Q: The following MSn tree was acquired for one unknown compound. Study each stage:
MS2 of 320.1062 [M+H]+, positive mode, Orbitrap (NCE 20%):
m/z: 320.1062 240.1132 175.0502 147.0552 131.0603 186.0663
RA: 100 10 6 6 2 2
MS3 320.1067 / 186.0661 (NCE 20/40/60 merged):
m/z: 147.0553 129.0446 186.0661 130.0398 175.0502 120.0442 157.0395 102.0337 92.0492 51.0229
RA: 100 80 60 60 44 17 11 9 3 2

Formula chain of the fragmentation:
C15H18N3O3S+, minus C5H10O2S gives C10H8N3O+
{"formula": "C15H17N3O3S", "smiles": "n1cc(C(=O)N2CCC(S(C)(=O)=O)CC2)nc2ccccc12", "name": "2-(4-methanesulfonylpiperidine-1-carbonyl)quinoxaline"}
